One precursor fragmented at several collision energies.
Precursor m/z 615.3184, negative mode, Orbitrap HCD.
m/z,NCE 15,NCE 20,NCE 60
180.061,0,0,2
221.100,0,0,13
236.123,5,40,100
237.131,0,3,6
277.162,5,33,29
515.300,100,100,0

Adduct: [M-H]-
Fragments: 277.162 C17H25OS-, 236.123 C14H20OS-, 221.100 C13H17OS-
Formula: C35H52O5S2
Smiles: CC(C)(Sc1cc(C(C)(C)C)c(O)c(C(C)(C)C)c1)Sc1cc(C(C)(C)C)c(OC(=O)CCC(=O)O)c(C(C)(C)C)c1
Name: Succinobucol
